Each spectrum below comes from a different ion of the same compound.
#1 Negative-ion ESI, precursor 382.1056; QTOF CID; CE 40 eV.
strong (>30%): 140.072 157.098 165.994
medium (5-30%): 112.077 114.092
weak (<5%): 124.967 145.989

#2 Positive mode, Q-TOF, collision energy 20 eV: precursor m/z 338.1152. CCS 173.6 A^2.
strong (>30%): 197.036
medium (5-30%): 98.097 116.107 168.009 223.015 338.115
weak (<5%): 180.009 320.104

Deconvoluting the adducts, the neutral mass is 337.1074 from 382.1056 as [M+HCOO]-, 337.1079 from 338.1152 as [M+H]+.
{"formula": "C13H18F3N3O2S", "fragments": "from the [M+H]+ precursor, 223.015 C7H6F3N2OS+; 197.036 C6H8F3N2S+; 168.009 C5H5F3NS+; 116.107 C6H14NO+; 98.097 C6H12N+", "smiles": "O=C(NCCc1nc(C(F)(F)F)cs1)NC1CCCCC1O"}
